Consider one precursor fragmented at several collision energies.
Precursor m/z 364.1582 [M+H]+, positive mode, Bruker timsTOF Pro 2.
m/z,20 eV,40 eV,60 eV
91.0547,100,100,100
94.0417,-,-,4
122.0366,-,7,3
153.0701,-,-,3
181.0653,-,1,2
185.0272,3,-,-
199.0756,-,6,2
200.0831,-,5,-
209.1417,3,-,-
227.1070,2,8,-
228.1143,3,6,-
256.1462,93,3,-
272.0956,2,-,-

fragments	91.0547 C7H7+
formula	C19H25NO4S
smiles	CCOc1ccc(OCC)c(S(=O)(=O)N(CC)Cc2ccccc2)c1
